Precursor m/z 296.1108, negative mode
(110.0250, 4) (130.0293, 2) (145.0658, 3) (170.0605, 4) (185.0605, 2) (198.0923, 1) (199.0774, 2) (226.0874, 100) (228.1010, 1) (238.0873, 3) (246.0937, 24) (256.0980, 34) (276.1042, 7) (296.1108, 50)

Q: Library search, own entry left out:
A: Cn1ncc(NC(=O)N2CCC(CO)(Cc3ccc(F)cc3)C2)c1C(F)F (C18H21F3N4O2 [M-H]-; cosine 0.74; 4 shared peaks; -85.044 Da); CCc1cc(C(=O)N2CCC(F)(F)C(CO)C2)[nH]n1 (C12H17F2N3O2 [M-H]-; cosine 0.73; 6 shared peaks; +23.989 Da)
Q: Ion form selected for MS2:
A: [M-H]-
Q: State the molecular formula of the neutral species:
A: C15H17F2NO3
Q: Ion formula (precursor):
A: C15H16F2NO3-
Q: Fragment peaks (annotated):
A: 256.0980 C15H14NO3-; 246.0937 C14H13FNO2-; 226.0874 C14H12NO2-
Q: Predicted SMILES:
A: C(CCO)(NC(=O)c1coc2ccc(CC)cc12)C(F)F
Q: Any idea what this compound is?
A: N-(1,1-difluoro-4-hydroxybutan-2-yl)-5-ethyl-1-benzofuran-3-carboxamide
Q: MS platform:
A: Bruker timsTOF Pro 2
Q: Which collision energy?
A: 20 eV
Q: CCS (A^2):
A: 167.6
